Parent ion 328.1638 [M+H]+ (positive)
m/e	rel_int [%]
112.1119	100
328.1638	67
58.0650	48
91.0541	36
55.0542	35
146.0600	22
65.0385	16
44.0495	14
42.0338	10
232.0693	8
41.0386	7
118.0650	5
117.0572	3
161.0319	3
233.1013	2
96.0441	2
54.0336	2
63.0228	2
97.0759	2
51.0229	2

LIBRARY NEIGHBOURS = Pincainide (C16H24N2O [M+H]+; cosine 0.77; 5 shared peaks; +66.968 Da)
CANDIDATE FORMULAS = C11H18FN9O2 (-0.7 ppm), C11H26N3O6P (+1.8 ppm), C16H20F3N3O (+2.1 ppm); 18 CHNOPSFCl formulas within 5 ppm
FORMULA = C16H20F3N3O
PRECURSOR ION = C16H21F3N3O+
FRAGMENTS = 112.1119 C7H14N+; 91.0541 C7H7+; 58.0650 C3H8N+
DIAGNOSTIC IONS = 91.0541 = benzyl/tropylium
GROUPS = amide, tertiary amine, benzene ring, trifluoromethyl
SMILES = O=C(CN1CCCCCC1)NN=Cc1cccc(C(F)(F)F)c1
INSTRUMENT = Orbitrap ID-X, MSn scans merged into one pseudo-MS2
COLLISION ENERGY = merged NCE 20/40/45/60
